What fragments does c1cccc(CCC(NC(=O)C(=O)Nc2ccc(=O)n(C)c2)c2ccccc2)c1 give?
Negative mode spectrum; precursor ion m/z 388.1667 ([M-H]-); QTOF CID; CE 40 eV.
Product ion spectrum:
Tall [above 30% of base peak]: 108.033 123.056
Medium [5-30%]: 149.036
